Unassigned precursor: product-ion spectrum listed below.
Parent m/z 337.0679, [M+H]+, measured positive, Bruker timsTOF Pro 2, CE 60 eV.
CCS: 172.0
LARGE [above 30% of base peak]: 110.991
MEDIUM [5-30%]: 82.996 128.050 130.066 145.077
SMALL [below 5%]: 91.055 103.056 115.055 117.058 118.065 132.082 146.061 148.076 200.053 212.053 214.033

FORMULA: C15H16N2O3S2
SMILES: CS(=O)(=O)N1CCc2c(cccc2NC(=O)c2ccsc2)C1
